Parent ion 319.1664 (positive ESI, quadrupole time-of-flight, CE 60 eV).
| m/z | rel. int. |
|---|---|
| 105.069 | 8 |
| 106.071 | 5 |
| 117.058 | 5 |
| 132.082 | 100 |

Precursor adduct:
[M+H]+
Monoisotopic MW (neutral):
318.1580
PRECURSOR_FORMULA:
C17H23N2O4+
Which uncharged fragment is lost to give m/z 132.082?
C8H13NO4
State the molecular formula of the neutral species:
C17H22N2O4
Deduced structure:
CCC(NC(=O)CC1c2ccccc2CCN1C(C)=O)C(=O)O
